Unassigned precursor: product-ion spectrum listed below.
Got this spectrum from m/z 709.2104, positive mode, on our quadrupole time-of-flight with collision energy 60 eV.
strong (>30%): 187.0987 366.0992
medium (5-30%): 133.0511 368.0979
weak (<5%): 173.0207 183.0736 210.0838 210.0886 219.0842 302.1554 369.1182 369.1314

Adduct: [2M+Na]+
Precursor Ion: C32H34N10NaO4S2+
Formula: C16H17N5O2S
Smiles: N#Cc1nccnc1N1CCCC(S(=O)(=O)Nc2ccccc2)C1
Name: 1-(3-cyanopyrazin-2-yl)-N-phenylpiperidine-3-sulfonamide
